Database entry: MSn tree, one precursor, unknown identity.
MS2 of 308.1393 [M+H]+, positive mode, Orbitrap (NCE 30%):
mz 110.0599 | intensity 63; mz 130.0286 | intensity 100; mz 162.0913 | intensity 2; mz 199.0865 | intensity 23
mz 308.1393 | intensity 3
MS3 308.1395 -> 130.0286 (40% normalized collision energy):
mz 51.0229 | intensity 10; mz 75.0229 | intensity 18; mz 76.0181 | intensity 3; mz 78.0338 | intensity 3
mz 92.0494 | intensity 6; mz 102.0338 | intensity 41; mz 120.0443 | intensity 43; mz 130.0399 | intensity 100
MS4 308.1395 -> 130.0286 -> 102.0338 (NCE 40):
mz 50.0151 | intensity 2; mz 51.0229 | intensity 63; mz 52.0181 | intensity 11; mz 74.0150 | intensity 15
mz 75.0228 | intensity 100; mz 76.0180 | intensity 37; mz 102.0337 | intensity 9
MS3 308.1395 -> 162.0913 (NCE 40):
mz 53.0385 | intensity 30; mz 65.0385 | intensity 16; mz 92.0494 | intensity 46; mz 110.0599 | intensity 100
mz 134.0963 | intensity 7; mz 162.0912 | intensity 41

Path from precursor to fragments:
C18H18N3O2+ -(C10H14N2O)-> C8H4NO+ -(CO)-> C7H4N+
C18H18N3O2+ -(C8H6N2O)-> C10H12NO+
FORMULA: C18H17N3O2
SMILES: Cc1cccc(OC2CCN(C(=O)c3ccc(C#N)cc3)C2)n1
